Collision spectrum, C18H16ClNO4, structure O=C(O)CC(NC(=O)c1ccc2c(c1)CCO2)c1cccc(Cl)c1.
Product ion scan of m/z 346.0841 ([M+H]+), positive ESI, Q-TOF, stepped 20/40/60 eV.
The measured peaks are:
strong (>30%): 147.045 [C9H7O2+]
medium (5-30%): 91.055 [C7H7+] 119.050 [C8H7O+]
